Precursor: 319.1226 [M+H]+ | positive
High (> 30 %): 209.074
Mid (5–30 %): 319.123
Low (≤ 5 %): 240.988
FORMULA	C15H18N4O2S
FRAGMENTS	209.074 C10H13N2OS+
GROUPS	amide, piperidine, thiazole, pyrimidine
SMILES	Cc1cnc(OCC2CCCN(C(=O)c3cscn3)C2)nc1
INSTRUMENT	Orbitrap ID-X
COLLISION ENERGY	NCE 15%
